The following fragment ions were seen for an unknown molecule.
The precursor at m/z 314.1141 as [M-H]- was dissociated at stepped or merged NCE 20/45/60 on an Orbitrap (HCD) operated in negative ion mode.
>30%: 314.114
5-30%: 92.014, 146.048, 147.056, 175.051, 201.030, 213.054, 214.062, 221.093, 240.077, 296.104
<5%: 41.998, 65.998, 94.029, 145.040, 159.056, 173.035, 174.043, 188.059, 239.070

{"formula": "C16H17N3O4", "smiles": "Cc1nc(-c2ccco2)[nH]c(=O)c1C(=O)N1CCC2CC2(O)C1"}
